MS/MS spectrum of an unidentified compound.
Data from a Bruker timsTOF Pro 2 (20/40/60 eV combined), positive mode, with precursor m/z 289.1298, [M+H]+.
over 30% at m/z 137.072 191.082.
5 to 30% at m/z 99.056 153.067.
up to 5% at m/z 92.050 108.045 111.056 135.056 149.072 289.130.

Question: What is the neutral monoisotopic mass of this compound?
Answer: 288.1222
Question: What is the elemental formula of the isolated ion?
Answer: C14H17N4O3+
Question: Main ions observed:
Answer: 191.082 C10H11N2O2+; 153.067 C7H9N2O2+; 137.072 C7H9N2O+; 111.056 C5H7N2O+; 99.056 C4H7N2O+
Question: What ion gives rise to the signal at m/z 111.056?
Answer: C5H7N2O+
Question: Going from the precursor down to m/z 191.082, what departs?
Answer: C4H6N2O
Question: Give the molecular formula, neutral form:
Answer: C14H16N4O3
Question: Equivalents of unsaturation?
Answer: 9
Question: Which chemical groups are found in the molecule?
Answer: amide
Question: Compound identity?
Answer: N-(5-methyl-1,2-oxazol-3-yl)-3-{3-oxo-2H,3H,5H,6H,7H-cyclopenta[c]pyridazin-2-yl}propanamide
Question: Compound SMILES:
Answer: Cc1cc(NC(=O)CCn2nc3c(cc2=O)CCC3)no1
